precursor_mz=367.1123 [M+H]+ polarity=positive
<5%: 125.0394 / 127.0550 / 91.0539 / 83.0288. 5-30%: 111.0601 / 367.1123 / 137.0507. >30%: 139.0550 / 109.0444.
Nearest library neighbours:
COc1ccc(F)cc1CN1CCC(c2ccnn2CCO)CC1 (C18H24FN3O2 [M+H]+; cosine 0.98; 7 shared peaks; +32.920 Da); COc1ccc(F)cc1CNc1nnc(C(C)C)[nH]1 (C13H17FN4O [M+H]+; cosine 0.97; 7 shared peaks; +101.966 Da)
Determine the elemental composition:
C17H19FN2O4S
Q: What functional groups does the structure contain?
methoxy, sulfonamide, benzene ring, pyridine, pyrrolidine, aryl fluoride
Record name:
1-[(3-FLUORO-4-METHOXYPHENYL)METHYL]-3-(PYRROLIDINE-1-SULFONYL)-1,2-DIHYDROPYRIDIN-2-ONE
Predicted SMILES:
COc1ccc(Cn2cccc(S(=O)(=O)N3CCCC3)c2=O)cc1F
MS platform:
Orbitrap ID-X
Collision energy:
merged NCE 20/30/60
